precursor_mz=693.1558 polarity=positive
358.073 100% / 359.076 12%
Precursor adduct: [2M+Na]+. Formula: C16H17NO5S. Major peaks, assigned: 358.073 C16H17NNaO5S+. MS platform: Bruker timsTOF Pro 2. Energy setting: stepped 20/40/60 eV. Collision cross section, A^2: 251.3.
